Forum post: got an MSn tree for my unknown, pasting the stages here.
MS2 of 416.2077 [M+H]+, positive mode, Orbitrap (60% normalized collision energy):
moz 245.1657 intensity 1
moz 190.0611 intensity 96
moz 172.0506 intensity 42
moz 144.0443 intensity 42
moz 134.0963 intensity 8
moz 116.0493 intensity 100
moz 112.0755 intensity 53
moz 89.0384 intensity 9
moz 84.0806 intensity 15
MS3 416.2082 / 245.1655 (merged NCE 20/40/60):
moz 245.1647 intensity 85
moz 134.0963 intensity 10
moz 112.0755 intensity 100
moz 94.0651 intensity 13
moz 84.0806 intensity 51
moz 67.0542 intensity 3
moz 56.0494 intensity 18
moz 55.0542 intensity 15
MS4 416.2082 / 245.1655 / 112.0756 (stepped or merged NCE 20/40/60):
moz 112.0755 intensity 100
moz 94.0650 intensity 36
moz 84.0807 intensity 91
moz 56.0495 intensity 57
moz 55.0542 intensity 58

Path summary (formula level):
C24H26N5O2+, minus C9H5N3O gives C15H21N2O+, minus C9H11N gives C6H10NO+
Question: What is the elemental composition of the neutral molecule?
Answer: C24H25N5O2
Question: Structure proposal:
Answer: CC1Cc2ccccc2N1C(=O)C1CCN(C(=O)c2cc(-c3ccncc3)n[nH]2)CC1
Question: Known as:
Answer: 2-METHYL-1-{1-[5-(PYRIDIN-4-YL)-1H-PYRAZOLE-3-CARBONYL]PIPERIDINE-4-CARBONYL}-2,3-DIHYDRO-1H-INDOLE
